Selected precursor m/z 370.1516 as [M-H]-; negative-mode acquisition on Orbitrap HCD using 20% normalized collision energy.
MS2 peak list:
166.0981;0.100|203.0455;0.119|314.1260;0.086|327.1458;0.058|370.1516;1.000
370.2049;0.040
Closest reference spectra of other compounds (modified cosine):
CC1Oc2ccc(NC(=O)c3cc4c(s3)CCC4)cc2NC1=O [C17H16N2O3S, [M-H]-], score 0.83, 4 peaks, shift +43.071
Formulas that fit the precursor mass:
C10H25N7O6S (+0.5 ppm), C18H21N5O4 (-1.3 ppm), C11H26FN7O2S2 (+4.1 ppm), C19H17N9 (-4.9 ppm); 34 CHNOPSFCl formulas within 5 ppm
Give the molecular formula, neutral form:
C18H21N5O4
Product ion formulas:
327.1458 C17H19N4O3-; 314.1260 C15H16N5O3-; 203.0455 C10H7N2O3-; 166.0981 C8H12N3O-
Functional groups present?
lactam; urea; benzene ring; piperidine
Proposed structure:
Cc1noc(C2CCN(C(=O)Nc3ccc4c(c3)NC(=O)C(C)O4)CC2)n1
